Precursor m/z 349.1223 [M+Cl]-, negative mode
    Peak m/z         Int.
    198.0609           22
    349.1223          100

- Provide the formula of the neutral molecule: C17H19FN4O
- Identify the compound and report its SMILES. O=C(NCc1ccc(F)cc1)N1CCn2nc(C3CC3)cc2C1
- MS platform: Orbitrap ID-X
- Energy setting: merged NCE 15/20/60
